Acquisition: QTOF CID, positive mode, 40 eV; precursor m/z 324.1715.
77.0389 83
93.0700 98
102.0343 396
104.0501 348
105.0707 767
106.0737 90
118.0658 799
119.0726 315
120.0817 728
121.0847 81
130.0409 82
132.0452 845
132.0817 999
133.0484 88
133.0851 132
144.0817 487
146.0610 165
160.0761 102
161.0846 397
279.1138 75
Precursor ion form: [M+H]+. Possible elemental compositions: C13H27Cl2N5 (-0.4 ppm), C19H21N3O2 (+2.6 ppm), C11H22F5N3O2 (+3.1 ppm), C16H25N3O2S (-7.8 ppm), C12H26FN5S2 (+8.8 ppm); 29 CHNOPSFCl formulas within 10 ppm. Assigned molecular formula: C19H21N3O2. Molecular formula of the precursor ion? C19H22N3O2+. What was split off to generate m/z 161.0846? C9H11N2O. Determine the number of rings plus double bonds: 11. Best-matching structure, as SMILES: CN(C)Cc1ccccc1CNC(=O)COc1ccc(C#N)cc1.
